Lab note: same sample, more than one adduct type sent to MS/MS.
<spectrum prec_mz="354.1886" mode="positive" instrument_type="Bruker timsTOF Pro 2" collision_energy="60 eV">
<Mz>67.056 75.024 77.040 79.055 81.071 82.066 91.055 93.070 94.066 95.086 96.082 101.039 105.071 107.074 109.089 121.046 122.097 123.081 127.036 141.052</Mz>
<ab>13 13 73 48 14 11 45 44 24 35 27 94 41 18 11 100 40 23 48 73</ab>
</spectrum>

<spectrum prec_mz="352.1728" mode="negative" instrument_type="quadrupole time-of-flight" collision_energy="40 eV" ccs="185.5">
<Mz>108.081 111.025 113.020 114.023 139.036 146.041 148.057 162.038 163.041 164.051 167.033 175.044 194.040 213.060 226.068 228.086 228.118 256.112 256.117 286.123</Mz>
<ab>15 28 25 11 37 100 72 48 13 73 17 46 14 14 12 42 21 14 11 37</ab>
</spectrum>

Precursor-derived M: 353.1813 from 354.1886 as [M+H]+; 353.1801 from 352.1728 as [M-H]-.
Which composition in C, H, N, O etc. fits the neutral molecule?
C19H25F2NO3
What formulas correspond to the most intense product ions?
from the [M-H]- precursor, 286.123 C17H17FNO2-; 175.044 C10H6FNO-; 148.057 C9H7FN-; 146.041 C9H5FN-; 139.036 C8H5F2-
Name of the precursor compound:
3-(2,5-difluorophenyl)-N-[(1R,3R)-3-ethoxy-7-oxaspiro[3.5]nonan-1-yl]propanamide
SMILES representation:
CCOC1CC(NC(=O)CCc2cc(F)ccc2F)C12CCOCC2
